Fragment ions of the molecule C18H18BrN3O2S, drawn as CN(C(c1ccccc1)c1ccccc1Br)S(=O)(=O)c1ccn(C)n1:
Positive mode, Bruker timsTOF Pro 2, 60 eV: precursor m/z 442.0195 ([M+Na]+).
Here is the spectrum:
major [over 30%]: 166.078 [C13H10+] 165.070 [C13H9+] | moderate [5 to 30%]: 115.058 | minor [up to 5%]: 167.101
Ion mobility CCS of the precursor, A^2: 185.1
